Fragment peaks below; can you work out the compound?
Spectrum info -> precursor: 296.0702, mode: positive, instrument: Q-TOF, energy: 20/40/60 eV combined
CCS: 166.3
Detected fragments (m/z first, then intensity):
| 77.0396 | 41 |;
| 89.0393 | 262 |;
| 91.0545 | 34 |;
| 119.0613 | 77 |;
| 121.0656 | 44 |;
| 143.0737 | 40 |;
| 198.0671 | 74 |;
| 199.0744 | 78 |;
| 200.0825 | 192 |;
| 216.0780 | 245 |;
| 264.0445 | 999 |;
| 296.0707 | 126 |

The [M+H]+ assignment implies a neutral mass of 296.0702 - 1.0073 = 295.0629 Da.
We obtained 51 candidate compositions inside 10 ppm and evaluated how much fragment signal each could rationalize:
C10H7F2N7O2 0.0 ppm, 100%
C12H13N3O4S +0.8 ppm, 100%
C7H8F3N7O3 -3.9 ppm, 100%
Candidates C12H13N3O4S and C10H7F2N7O2 share identical fragment coverage; final call C12H13N3O4S (+0.8 ppm, RDBE 8).
Can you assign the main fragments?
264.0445 C11H10N3O3S+, loss of methanol (CH4O)
121.0656 C8H9O+, loss of C4H5N3O3S
91.0545 C7H7+, loss of C5H7N3O4S; benzyl/tropylium
89.0393 C7H5+, loss of C5H9N3O4S
77.0396 C6H5+, loss of C6H9N3O4S; phenyl
Putative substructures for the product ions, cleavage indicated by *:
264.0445 *Cc1cccc(S(=O)(=O)Nc2ccc(O)nn2)c1
121.0656 *c1cccc(COC)c1
91.0545 *Cc1cccc(*)c1
89.0393 *Cc1cccc(*)c1
With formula C12H13N3O4S, the structure that explains the spectrum is COCc1cccc(S(=O)(=O)Nc2ccc(O)nn2)c1.
